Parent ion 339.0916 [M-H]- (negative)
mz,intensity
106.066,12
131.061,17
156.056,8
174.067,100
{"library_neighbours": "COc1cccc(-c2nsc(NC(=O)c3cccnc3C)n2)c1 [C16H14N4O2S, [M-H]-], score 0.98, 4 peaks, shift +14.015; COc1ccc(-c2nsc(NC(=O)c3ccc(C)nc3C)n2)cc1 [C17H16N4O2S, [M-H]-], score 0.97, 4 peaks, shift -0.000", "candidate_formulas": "C17H16N4O2S (-1.5 ppm), C9H15ClF2N8O2 (+4.2 ppm), C11H20F4O5S (+6.2 ppm), C15H21N2O3PS (-6.4 ppm), C20H12N4O2 (+8.4 ppm); 88 CHNOPSFCl formulas within 10 ppm", "formula": "C17H16N4O2S", "smiles": "COc1cccc(-c2nsc(NC(=O)c3ccc(C)nc3C)n2)c1", "instrument": "Bruker timsTOF Pro 2", "collision_energy": "60 eV", "ccs": "187.6"}
